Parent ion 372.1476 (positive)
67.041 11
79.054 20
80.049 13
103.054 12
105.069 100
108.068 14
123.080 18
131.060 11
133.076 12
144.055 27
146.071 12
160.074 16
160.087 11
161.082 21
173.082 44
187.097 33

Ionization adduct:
[M+H]+
Exact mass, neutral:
371.1416
Possible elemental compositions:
C13H21F4N5OS (+0.1 ppm), C13H22ClN9S (-1.1 ppm), C18H18FN5O3 (+2.6 ppm), C10H22F5N5O2S (-3.0 ppm), C18H21N5O2S (-3.4 ppm); 39 CHNOPSFCl formulas within 5 ppm
Give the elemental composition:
C18H21N5O2S
Looking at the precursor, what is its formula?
C18H22N5O2S+
Structural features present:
sulfonamide; benzene ring
Structure, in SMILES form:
Cc1ccc(C)c(S(=O)(=O)NCCNc2ccc(-n3cccc3)nn2)c1
Instrument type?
Orbitrap ID-X
Collision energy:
60% (normalized)
